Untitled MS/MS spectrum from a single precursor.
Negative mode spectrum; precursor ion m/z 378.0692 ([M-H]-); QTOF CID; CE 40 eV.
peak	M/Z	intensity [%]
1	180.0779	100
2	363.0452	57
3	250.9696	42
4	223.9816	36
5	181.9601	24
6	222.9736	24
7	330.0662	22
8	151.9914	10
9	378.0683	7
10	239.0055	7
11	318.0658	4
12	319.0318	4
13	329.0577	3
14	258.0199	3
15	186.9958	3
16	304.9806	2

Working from [M-H]-: M = 378.0692 + 1.0073 = 379.0765 Da.
Of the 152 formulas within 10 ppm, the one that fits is C17H18ClN3O3S (+1.9 ppm, RDBE 10).
Consistent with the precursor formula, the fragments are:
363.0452 C16H14ClN3O3S-, loss of a methyl radical (CH3)
319.0318 C15H12ClN2O2S-, loss of C2H5NO
250.9696 C10H4ClN2O2S-, loss of C7H13NO
239.0055 C10H8ClN2OS-, loss of C7H9NO2
222.9736 C9H4ClN2OS-, loss of C8H13NO2
Give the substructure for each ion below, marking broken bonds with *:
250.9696 *Oc1ccc(-c2csc(NC(*)=O)n2)cc1Cl
239.0055 *Nc1nc(-c2ccc(OC)c(Cl)c2)cs1
222.9736 *Nc1nc(-c2ccc(O*)c(Cl)c2)cs1
Spectrum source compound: CCN1CC(C(=O)Nc2nc(-c3ccc(OC)c(Cl)c3)cs2)CC1=O, C17H18ClN3O3S.
